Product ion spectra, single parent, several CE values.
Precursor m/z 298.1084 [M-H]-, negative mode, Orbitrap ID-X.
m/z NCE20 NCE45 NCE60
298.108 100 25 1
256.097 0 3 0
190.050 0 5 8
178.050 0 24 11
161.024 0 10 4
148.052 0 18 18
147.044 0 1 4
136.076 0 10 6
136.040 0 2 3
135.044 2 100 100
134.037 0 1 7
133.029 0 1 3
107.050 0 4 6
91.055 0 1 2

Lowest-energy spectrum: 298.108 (C17H16NO4-) on top. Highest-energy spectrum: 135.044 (C8H7O2-) on top.
Fragment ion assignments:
178.050 C9H8NO3-; 148.052 C9H8O2-; 136.076 C8H10NO-; 135.044 C8H7O2-
What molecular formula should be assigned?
C17H17NO4
What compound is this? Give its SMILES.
O=C(C=Cc1ccc(O)c(O)c1)NCCc1ccc(O)cc1
Compound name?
n-trans-caffeoyltyramine
